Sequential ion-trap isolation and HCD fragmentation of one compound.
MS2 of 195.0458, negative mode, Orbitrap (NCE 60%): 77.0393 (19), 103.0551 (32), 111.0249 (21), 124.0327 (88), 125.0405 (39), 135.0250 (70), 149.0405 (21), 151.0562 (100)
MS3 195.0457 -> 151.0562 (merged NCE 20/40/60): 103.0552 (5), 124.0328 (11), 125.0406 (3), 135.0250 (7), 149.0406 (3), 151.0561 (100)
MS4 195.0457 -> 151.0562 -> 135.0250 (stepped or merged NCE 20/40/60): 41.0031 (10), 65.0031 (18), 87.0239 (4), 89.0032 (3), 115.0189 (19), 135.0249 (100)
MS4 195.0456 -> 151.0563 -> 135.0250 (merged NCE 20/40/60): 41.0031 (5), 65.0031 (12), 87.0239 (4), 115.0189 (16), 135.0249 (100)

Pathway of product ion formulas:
C10H8FO3- -(CO2)-> C9H8FO- -(CH4)-> C8H4FO-
C10H8FO3- -(CO2)-> C9H8FO- -(CH4)-> C8H4FO-
{"adduct": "[M-H]-", "formula": "C10H9FO3", "smiles": "O=C(O)C1CCc2cc(F)ccc2O1"}
